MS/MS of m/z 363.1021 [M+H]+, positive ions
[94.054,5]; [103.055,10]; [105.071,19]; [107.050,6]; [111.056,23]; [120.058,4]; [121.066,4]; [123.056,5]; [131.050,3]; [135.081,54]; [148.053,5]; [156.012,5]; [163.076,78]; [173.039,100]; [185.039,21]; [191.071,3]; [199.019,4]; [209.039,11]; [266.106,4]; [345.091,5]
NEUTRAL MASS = 362.0936
CANDIDATE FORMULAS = C10H18N8O3S2 (+1.4 ppm), C17H18N2O5S (+3.3 ppm), C13H18N2O10 (-3.6 ppm), C20H12F2N4O (-8.5 ppm); 121 CHNOPSFCl formulas within 10 ppm
FORMULA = C17H18N2O5S
NAME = N-(4-methanesulfonylpyridin-2-yl)-6-methoxy-3,4-dihydro-2H-1-benzopyran-3-carboxamide
SMILES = COc1ccc2c(c1)CC(C(=O)Nc1cc(S(C)(=O)=O)ccn1)CO2
INSTRUMENT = Bruker timsTOF Pro 2
COLLISION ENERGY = 40 eV
CCS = 185.1
